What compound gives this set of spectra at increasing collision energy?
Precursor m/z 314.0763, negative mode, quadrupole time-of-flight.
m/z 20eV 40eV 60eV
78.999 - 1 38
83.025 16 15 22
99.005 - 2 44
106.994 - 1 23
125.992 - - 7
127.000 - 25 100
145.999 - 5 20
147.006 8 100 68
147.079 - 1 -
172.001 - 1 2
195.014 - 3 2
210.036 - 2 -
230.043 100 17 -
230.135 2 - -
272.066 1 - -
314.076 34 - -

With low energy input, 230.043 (C10H7F3NO2-) is the prominent product ion; with high energy input, 127.000 (C6HF2O-) is.
- Adduct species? [M-H]-
- Which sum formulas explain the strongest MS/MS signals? 230.043 C10H7F3NO2-; 147.006 C6H2F3O-; 145.999 C6HF3O-; 127.000 C6HF2O-; 99.005 C5HF2-; 83.025 C3H3N2O-
- What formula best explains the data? C13H12F3N3O3
- What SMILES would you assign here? CCC(NC(=O)c1cc(F)c(F)c(O)c1F)c1noc(C)n1
